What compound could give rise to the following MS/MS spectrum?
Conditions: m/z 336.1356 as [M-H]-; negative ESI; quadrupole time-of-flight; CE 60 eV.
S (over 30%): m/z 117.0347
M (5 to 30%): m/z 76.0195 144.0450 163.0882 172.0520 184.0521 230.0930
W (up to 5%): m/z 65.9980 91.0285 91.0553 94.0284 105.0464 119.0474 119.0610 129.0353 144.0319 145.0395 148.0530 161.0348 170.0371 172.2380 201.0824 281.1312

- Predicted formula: C19H19N3O3
- Report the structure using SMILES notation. O=C(NCc1cc2ccccc2o1)c1ccc(N2CCOCC2)nc1
- Identified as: N-[(1-benzofuran-2-yl)methyl]-6-(morpholin-4-yl)pyridine-3-carboxamide
